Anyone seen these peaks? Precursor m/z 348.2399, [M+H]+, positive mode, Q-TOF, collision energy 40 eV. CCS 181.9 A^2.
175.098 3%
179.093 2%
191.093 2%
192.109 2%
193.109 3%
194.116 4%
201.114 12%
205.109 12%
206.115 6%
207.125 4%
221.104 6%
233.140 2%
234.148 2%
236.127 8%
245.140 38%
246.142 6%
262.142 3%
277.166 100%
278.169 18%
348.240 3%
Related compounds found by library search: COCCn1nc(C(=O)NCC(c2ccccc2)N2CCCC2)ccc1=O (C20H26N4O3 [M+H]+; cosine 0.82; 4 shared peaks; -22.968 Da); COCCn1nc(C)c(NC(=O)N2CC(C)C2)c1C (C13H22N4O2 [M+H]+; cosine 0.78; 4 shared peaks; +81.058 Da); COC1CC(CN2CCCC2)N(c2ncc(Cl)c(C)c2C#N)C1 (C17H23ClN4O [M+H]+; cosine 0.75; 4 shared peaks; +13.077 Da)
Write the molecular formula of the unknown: C18H29N5O2
Q: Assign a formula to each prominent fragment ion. 277.166 C14H21N4O2+; 245.140 C13H17N4O+; 236.127 C11H16N4O2+; 205.109 C10H13N4O+; 201.114 C11H13N4+
What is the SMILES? COC1CC(CN2CCCC2)N(c2ccnc(N3CCOCC3)n2)C1
